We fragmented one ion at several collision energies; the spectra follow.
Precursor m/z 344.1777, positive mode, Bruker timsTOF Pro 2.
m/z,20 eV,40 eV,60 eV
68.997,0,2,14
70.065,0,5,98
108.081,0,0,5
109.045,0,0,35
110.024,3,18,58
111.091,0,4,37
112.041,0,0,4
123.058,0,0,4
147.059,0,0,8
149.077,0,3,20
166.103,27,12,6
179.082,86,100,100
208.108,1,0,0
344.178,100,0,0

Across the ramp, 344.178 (C19H23FN3O2+) is the base peak at the low end and 179.082 (C9H11N2O2+) at the high end.
{"adduct": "[M+H]+", "fragments": "179.082 C9H11N2O2+; 166.103 C10H13FN+; 149.077 C10H10F+; 111.091 C6H11N2+; 109.045 C7H6F+; 70.065 C4H8N+", "formula": "C19H22FN3O2", "smiles": "Cc1nc(C(C)C)[nH]c(=O)c1C(=O)N1CCC(c2ccc(F)cc2)C1"}
